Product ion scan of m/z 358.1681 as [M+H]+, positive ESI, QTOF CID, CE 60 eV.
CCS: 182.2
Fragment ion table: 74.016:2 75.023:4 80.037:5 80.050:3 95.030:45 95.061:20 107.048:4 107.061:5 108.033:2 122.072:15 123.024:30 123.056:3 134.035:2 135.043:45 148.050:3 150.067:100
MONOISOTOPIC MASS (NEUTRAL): 357.1601. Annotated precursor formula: C18H21FN5O2+. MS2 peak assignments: 150.067 C7H8N3O+; 123.024 C7H4FO+; 122.072 C6H8N3+; 95.061 C5H7N2+; 95.030 C6H4F+. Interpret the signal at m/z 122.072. C6H8N3+. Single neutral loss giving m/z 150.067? C11H13FN2O. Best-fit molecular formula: C18H20FN5O2. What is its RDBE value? 11. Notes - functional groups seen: amide; urea; benzene ring; piperazine; pyrimidine; aryl fluoride. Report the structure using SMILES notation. CCc1ncc(NC(=O)N2CCN(C(=O)c3cccc(F)c3)CC2)cn1. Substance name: N-(2-ethylpyrimidin-5-yl)-4-(3-fluorobenzoyl)piperazine-1-carboxamide.
